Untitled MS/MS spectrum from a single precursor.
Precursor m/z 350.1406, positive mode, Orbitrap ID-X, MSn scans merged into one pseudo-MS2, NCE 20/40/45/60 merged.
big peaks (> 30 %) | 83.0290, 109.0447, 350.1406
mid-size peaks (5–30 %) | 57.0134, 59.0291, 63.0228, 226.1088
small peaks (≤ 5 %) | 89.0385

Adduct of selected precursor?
[M+H]+
Which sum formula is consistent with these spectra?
C19H16FN5O
Which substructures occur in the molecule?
lactam, benzene ring, pyrimidine, aryl fluoride
Library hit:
8-[(2-FLUOROPHENYL)METHYL]-4-METHYL-2-(PYRAZIN-2-YL)-5H,6H,7H,8H-PYRIDO[2,3-D]PYRIMIDIN-7-ONE
What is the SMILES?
Cc1nc(-c2cnccn2)nc2c1CCC(=O)N2Cc1ccccc1F
